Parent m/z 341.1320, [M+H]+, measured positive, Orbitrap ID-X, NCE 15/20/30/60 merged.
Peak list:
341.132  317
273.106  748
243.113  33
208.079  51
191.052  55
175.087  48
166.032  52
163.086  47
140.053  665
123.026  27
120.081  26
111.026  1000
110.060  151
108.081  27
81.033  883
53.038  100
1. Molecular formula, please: C19H20N2O2S
2. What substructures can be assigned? urea; benzene ring; furan; thiophene
3. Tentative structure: Cc1ccccc1NC(=O)N(CCc1cccs1)Cc1ccco1
